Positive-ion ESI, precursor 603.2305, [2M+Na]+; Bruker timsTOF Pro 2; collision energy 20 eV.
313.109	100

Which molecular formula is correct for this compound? C14H18N4OS.
